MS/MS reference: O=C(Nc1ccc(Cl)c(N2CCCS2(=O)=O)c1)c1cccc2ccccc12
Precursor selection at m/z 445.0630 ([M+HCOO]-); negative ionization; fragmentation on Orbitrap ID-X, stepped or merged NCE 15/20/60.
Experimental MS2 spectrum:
399.057	100
307.063	93
179.001	10
126.011	6
63.962	4
